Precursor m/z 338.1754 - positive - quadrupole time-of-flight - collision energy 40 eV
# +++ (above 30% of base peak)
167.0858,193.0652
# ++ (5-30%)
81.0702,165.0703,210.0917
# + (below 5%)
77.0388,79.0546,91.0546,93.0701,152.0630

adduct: [M+H]+
formula: C21H23NO3
smiles: O=C(NC1(CCO)CCOCC1)c1ccc2c(c1)Cc1ccccc1-2
